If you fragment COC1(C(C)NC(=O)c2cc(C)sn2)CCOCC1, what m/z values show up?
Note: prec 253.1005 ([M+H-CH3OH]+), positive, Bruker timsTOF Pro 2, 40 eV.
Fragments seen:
large, above 30% of base peak: 98.006, 126.001
medium, 5-30%: 91.054, 111.081
small, below 5%: 70.995, 77.037, 81.070, 82.065, 93.070, 143.029
Ion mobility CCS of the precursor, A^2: 155.8
